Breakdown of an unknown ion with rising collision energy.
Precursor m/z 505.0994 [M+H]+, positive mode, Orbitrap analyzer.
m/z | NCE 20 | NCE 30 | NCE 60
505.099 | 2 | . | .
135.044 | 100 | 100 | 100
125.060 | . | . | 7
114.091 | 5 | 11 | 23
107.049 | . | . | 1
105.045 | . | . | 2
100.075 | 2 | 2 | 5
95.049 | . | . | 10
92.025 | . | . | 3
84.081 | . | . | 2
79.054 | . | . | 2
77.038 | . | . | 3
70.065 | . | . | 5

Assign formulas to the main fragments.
135.044 C8H7O2+, 114.091 C6H12NO+
What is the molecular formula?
C23H25IN2O3
SMILES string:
COc1ccc(C(=O)c2c(C)n(CCN3CCOCC3)c3cc(I)ccc23)cc1
